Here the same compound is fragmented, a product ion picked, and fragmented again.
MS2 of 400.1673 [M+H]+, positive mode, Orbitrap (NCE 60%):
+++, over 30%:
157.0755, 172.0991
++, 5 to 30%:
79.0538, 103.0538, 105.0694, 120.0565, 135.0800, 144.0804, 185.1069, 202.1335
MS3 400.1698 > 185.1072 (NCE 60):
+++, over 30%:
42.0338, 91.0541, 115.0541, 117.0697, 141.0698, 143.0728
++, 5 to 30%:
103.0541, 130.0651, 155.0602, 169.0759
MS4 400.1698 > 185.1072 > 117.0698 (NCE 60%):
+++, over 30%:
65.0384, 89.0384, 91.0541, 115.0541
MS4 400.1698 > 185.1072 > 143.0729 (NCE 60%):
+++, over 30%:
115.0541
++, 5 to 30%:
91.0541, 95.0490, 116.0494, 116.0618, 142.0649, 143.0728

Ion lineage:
C21H26N3O3S+ -(C9H13NO3S)-> C12H13N2+ -(C3H4N2)-> C9H9+
C21H26N3O3S+ -(C9H13NO3S)-> C12H13N2+ -(C2H4N)-> C10H9N+
formula: C21H25N3O3S
smiles: COc1ccc(CCS(=O)(=O)NCCc2ccc(-c3ccnn3C)cc2)cc1
name: 2-(4-methoxyphenyl)-N-{2-[4-(1-methyl-1H-pyrazol-5-yl)phenyl]ethyl}ethane-1-sulfonamide
